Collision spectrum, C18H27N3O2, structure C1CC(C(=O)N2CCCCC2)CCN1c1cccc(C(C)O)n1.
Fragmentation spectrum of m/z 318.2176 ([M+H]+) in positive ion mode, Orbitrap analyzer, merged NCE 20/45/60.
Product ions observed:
#mass/charge|Intensity
122.0599|14
133.0759|12
159.0916|20
187.1229|61
215.1179|50
217.1338|10
300.2074|23
318.2178|100
